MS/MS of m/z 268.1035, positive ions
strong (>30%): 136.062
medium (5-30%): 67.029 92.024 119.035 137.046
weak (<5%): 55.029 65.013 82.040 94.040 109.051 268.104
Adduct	[M+H]+
Candidate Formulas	C10H21NO3S2 (-0.2 ppm), C10H13N5O4 (-2.0 ppm), C5H13F4N5O3 (+2.9 ppm), C10H16ClF2N3O (+4.6 ppm); 9 CHNOPSFCl formulas within 5 ppm
Formula	C10H13N5O4
Fragments	136.062 C5H6N5+, 119.035 C5H3N4+
Class	Purine nucleosides
Np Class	Carbohydrates > Nucleosides
Smiles	Nc1ncnc2c1ncn2C1OC(CO)C(O)C1O
Reported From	Crocus sativus, Ophiocordyceps sinensis, Panax ginseng and 57 more
Instrument	Orbitrap ID-X, MSn scans merged into one pseudo-MS2
Collision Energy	NCE 20/30/40/60 merged
